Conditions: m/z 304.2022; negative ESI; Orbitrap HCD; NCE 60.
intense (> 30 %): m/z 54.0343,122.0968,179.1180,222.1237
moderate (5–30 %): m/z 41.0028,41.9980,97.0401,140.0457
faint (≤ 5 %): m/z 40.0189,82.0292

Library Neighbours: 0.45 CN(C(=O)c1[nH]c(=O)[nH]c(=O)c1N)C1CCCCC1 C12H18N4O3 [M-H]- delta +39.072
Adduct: [M-H]-
Formula: C17H27N3O2
Precursor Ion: C17H26N3O2-
Smiles: CNc1cc(=O)n(C2CCCCC2)c(=O)n1C1CCCCC1
